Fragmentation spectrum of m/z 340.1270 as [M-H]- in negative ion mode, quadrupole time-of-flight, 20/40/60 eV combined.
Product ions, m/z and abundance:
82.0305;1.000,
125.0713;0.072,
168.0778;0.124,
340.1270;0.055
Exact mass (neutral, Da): 341.1351. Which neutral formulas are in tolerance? C14H29ClNO2PS (-0.7 ppm), C15H29Cl2NOS (-1.2 ppm), C9H15F4N9O (+2.1 ppm), C16H18F3N3O2 (-2.4 ppm), C11H21F6N3S (-5.2 ppm); 57 CHNOPSFCl formulas within 10 ppm. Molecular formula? C16H18F3N3O2. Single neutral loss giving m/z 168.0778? C9H7F3. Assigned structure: Cc1cc(CN(C)C(=O)NC(Cc2ccccc2)C(F)(F)F)no1. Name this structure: 3-methyl-3-[(5-methyl-1,2-oxazol-3-yl)methyl]-1-(1,1,1-trifluoro-3-phenylpropan-2-yl)urea.
